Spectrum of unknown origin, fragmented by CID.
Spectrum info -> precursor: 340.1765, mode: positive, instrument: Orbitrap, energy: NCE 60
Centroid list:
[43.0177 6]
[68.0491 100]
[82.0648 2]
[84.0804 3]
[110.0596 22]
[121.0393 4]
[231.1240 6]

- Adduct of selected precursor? [M+H]+
- What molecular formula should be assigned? C18H21N5O2
- Best-matching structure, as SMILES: Cc1noc(C)c1CN1CCCC(c2nc(-c3ccncc3)no2)C1
